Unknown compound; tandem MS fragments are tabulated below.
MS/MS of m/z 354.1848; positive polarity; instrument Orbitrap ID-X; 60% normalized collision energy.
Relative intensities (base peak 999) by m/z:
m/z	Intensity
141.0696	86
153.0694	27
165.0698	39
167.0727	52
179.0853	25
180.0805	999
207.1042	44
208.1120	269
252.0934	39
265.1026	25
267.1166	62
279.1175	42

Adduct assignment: [M+H]+
Predicted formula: C25H23NO
Which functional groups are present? alcohol, secondary amine, benzene ring, pyrrolidine
Give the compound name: (R)-DI-2-NAPHTHYLPROLINOL
Assigned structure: OC(c1ccc2ccccc2c1)(c1ccc2ccccc2c1)C1CCCN1
